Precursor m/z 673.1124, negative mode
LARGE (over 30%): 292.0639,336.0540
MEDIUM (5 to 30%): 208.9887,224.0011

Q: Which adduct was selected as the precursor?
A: [2M-H]-
Q: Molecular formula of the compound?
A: C13H14F3NO4S
Q: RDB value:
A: 6
Q: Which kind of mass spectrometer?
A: Bruker timsTOF Pro 2
Q: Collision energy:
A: stepped 20/40/60 eV
Q: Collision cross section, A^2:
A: 229.8
